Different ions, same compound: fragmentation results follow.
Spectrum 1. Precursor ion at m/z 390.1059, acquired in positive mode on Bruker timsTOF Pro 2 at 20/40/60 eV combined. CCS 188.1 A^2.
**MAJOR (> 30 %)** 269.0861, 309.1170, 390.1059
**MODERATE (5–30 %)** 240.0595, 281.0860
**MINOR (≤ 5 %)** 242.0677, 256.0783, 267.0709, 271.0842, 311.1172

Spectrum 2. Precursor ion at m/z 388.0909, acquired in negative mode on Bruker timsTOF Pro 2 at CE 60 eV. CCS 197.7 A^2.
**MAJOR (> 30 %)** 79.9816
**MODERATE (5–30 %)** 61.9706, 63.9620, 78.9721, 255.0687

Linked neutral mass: 389.0986 from 390.1059 as [M+H]+, 389.0982 from 388.0909 as [M-H]-
- Anyone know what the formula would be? C17H19N5O2S2
- Fragment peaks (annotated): from the [M+H]+ precursor, 309.1170 C17H17N4S+; 281.0860 C15H13N4S+; 269.0861 C14H13N4S+; 267.0709 C14H11N4S+; 240.0595 C13H10N3S+
- SMILES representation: Cc1sc2nc(-c3cccnc3)nc(N3CCC(S(N)(=O)=O)C3)c2c1C
